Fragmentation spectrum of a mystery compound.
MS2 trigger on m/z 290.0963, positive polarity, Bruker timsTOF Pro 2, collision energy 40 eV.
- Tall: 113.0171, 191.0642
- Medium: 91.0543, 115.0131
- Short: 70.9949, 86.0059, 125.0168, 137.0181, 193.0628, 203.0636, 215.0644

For [M+H]+ the neutral molecule weighs 290.0963 - 1.0073 = 289.0890.
At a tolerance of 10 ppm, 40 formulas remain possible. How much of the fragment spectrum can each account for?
C14H15N3O2S +1.8 ppm, 92%
C11H16FN3O3S -2.1 ppm, 91%
C13H17ClFNO3 +3.2 ppm, 92%
C9H16ClN7S +4.8 ppm, 71%
C11H19N3O2S2 -9.8 ppm, 71%
Equal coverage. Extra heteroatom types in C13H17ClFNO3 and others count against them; C14H15N3O2S stands (+1.8 ppm, RDBE 9).
Proposed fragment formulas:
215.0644 C12H11N2S+, loss of C2H5NO2
203.0636 C11H11N2S+, loss of C3H5NO2
191.0642 C10H11N2S+, loss of C4H5NO2
125.0168 C5H5N2S+, loss of C9H11NO2
113.0171 C4H5N2S+, loss of C10H11NO2
91.0543 C7H7+, loss of C7H9N3O2S; benzyl/tropylium
86.0059 C3H4NS+, loss of C11H12N2O2
Matched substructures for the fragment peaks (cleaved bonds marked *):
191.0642 *Nc1nc(Cc2ccccc2)cs1
113.0171 *Cc1csc(N*)n1
91.0543 *Cc1ccccc1
86.0059 *c1csc(*)n1
Result: N-(4-benzyl-1,3-thiazol-2-yl)-2-acetamidoacetamide | C14H15N3O2S | CC(=O)NCC(=O)Nc1nc(Cc2ccccc2)cs1
